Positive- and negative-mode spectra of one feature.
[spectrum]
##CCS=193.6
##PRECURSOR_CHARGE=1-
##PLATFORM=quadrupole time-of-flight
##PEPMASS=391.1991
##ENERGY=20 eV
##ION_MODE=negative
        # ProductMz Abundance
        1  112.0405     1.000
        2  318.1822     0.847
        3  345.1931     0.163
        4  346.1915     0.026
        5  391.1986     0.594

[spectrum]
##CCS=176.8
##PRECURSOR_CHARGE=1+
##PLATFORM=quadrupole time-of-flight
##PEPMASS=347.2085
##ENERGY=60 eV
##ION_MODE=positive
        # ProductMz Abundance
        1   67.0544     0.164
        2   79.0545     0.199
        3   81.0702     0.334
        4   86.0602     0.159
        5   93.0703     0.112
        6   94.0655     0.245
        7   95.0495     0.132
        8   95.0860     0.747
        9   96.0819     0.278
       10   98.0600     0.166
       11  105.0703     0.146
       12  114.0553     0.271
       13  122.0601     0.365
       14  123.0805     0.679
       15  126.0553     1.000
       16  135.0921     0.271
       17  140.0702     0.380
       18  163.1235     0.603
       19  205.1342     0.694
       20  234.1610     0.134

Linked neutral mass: 346.2009 from 391.1991 as [M+HCOO]-, 346.2012 from 347.2085 as [M+H]+
1. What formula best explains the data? C18H26N4O3
2. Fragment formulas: from the [M+HCOO]- precursor, 345.1931 C18H25N4O3-; 318.1822 C17H24N3O3-; 112.0405 C5H6NO2-
3. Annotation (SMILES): CNC(=O)C1CC(=O)N(C2CN(C(=O)CC3(C#N)CCCCC3)C2)C1
4. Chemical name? 1-{1-[2-(1-cyanocyclohexyl)acetyl]azetidin-3-yl}-N-methyl-5-oxopyrrolidine-3-carboxamide
